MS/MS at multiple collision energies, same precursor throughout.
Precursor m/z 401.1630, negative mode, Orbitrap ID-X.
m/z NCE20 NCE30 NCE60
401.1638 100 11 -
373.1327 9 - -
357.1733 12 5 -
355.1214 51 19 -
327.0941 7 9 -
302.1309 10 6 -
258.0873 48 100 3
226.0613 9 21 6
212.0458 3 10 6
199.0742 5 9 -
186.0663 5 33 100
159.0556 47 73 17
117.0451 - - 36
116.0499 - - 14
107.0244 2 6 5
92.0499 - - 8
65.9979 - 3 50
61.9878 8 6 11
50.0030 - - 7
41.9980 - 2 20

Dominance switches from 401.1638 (C23H21N4O3-) to 186.0663 (C10H8N3O-) across the collision energy range.
1. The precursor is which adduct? [M-H]-
2. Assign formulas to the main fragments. 357.1733 C22H21N4O-, 355.1214 C21H15N4O2-, 258.0873 C13H12N3O3-, 226.0613 C12H8N3O2-, 186.0663 C10H8N3O-, 116.0499 C8H6N-, 41.9980 CNO-
3. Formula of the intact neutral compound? C23H22N4O3
4. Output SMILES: CCOC(=O)c1nn(-c2ccccc2)c(=O)cc1NCCc1c[nH]c2ccccc12
